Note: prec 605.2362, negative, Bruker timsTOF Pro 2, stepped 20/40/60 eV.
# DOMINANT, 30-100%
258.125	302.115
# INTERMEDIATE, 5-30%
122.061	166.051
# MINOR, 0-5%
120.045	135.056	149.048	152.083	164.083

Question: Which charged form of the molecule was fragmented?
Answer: [2M-H]-
Question: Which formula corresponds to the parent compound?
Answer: C15H17N3O4
Question: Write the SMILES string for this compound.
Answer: CCn1cc(CC(=O)N2CCc3occc3C2C(=O)O)cn1
Question: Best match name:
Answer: 5-[2-(1-ethyl-1H-pyrazol-4-yl)acetyl]-4H,5H,6H,7H-furo[3,2-c]pyridine-4-carboxylic acid
